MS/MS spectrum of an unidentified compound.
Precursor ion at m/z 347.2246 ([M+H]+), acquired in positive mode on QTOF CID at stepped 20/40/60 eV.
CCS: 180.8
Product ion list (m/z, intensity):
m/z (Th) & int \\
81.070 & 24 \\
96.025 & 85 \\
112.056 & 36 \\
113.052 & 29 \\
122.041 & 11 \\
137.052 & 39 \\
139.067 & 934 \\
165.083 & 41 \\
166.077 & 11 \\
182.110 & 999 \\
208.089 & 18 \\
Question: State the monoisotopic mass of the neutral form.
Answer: 346.2169
Question: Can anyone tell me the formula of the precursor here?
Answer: C19H28FN4O+
Question: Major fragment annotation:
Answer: 182.110 C9H13FN3+; 165.083 C9H10FN2+; 139.067 C7H8FN2+; 137.052 C7H6FN2+; 96.025 C5H3FN+
Question: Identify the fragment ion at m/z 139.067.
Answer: C7H8FN2+
Question: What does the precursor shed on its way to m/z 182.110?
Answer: C10H15NO
Question: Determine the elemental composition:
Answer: C19H27FN4O
Question: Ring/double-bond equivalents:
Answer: 8
Question: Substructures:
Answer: aniline nitrogen; urea; pyridine; piperazine; aryl fluoride
Question: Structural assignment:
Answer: O=C(NC1CCCC(C2CC2)C1)N1CCN(c2ccc(F)cn2)CC1
